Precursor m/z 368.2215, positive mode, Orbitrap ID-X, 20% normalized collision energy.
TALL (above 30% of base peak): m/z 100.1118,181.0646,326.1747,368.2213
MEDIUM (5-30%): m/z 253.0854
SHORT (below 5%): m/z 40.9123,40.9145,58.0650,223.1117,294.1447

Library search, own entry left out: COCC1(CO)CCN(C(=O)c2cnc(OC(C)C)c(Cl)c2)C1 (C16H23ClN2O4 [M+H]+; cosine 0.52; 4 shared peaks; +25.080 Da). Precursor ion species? [M]+. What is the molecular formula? C23H30NO3+. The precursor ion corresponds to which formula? C23H30NO3+. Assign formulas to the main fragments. 326.1747 C20H24NO3+, 253.0854 C16H13O3+, 181.0646 C13H9O+, 100.1118 C6H14N+. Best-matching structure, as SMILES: CC(C)[N+](C)(CCOC(=O)C1c2ccccc2Oc2ccccc21)C(C)C. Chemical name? propantheline.
